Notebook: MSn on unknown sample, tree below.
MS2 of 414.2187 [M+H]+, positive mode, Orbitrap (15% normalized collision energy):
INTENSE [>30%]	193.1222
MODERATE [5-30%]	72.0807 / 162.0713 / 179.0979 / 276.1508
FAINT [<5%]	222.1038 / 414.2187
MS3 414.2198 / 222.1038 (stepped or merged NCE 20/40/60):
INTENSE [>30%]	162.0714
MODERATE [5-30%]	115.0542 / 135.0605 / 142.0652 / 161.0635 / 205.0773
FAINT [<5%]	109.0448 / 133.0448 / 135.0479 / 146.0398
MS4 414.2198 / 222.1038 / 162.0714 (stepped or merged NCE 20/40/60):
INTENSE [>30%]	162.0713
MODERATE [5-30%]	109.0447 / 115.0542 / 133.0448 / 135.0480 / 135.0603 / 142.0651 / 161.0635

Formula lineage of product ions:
C23H29FN3O3+, minus C12H16O2 gives C11H13FN3O+, minus CH4N2O gives C10H9FN+
Q: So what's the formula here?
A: C23H28FN3O3
Q: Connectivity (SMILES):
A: COc1ccc(C(NC(=O)NCCc2c[nH]c3ccc(F)cc23)C(C)C)cc1OC
Q: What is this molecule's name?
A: 1-[1-(3,4-dimethoxyphenyl)-2-methylpropyl]-3-[2-(5-fluoro-1H-indol-3-yl)ethyl]urea
